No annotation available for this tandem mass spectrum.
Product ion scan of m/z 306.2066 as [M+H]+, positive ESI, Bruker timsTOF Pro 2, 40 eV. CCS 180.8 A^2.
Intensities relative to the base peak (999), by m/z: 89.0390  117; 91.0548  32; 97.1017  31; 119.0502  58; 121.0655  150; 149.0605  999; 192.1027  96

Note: [M+H]+ assumed; M = 306.2066 - 1.0073 = 305.1993 Da.
Candidates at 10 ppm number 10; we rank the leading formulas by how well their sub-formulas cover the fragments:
C18H27NO3 +0.8 ppm, 100%
C11H27N7OS -1.5 ppm, 76%
C13H28ClN5O +3.6 ppm, 76%
C14H23N7O +9.6 ppm, 26%
C16H24FN5 -7.4 ppm, 12%
Result: C18H27NO3 explains the most MS/MS signal at +0.8 ppm, RDBE 6.
So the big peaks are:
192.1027 C11H14NO2+, loss of C7H14O
149.0605 C9H9O2+, loss of C9H19NO
121.0655 C8H9O+, loss of C10H19NO2
119.0502 C8H7O+, loss of C10H21NO2
97.1017 C7H13+, loss of C11H15NO3
91.0548 C7H7+, loss of C11H21NO3; benzyl/tropylium
89.0390 C7H5+, loss of C11H23NO3
All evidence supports C18H27NO3 with the connectivity COCc1cccc(C(=O)NCCOC2CCCCC2C)c1.
